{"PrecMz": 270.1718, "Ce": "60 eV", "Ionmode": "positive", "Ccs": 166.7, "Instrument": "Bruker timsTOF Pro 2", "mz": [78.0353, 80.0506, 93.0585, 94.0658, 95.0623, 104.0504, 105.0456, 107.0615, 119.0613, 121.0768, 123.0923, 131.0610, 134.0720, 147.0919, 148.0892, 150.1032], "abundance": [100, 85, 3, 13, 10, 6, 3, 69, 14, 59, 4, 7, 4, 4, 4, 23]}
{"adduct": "[M+H]+", "formula": "C15H19N5", "smiles": "c1cccnc1N1CCN(c2nc(C)cnc2C)CC1"}
